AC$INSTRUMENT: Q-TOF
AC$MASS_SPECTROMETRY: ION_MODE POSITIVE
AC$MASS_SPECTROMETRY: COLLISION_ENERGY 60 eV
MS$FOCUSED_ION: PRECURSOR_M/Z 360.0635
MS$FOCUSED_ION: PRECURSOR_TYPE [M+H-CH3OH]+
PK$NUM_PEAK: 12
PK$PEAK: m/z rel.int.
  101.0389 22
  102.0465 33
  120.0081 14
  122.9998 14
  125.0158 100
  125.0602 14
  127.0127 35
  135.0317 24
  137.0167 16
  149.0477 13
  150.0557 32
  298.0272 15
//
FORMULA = C19H18ClNO6
FRAGMENTS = 298.0272 C16H9ClNO3+; 150.0557 C8H8NO2+; 149.0477 C8H7NO2+; 137.0167 C8H6Cl+; 125.0158 C7H6Cl+; 122.9998 C7H4Cl+; 102.0465 C8H6+; 101.0389 C8H5+
DIAGNOSTIC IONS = 125.0158 = chlorobenzyl
SMILES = COC(=O)c1cc(OC)c(OC)cc1NC(=O)C1Cc2cc(Cl)ccc2O1
